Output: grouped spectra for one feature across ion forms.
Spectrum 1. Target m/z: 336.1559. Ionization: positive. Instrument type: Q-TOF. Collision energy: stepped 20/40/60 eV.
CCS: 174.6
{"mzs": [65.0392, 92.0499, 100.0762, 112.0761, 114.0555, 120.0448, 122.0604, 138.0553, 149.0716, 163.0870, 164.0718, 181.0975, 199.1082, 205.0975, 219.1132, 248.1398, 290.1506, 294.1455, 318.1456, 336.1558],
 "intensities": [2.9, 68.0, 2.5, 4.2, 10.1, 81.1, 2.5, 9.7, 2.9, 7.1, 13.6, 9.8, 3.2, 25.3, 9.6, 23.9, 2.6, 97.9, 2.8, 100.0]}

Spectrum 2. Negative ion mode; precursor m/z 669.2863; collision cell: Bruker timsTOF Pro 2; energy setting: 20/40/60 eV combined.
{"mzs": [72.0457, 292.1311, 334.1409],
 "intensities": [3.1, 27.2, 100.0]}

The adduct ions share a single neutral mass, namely 335.1486 from 336.1559 as [M+H]+, 335.1468 from 669.2863 as [2M-H]-.
FORMULA: C16H21N3O5
FRAGMENTS: from the [M+H]+ precursor, 294.1455 C14H20N3O4+; 248.1398 C13H18N3O2+; 205.0975 C11H13N2O2+; 120.0448 C7H6NO+; 92.0499 C6H6N+
SMILES: CC(=O)N(CC(=O)O)CC1CN(C(=O)c2cncc(C)c2)CCO1
